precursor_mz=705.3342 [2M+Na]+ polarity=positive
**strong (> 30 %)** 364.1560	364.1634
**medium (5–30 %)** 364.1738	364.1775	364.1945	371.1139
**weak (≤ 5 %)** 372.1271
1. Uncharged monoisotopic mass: 341.1739
2. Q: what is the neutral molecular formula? C19H23N3O3
3. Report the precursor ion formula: C38H46N6NaO6+
4. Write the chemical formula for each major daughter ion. 364.1634 C19H23N3NaO3+
5. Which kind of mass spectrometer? Bruker timsTOF Pro 2
6. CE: 40 eV
7. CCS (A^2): 264.9
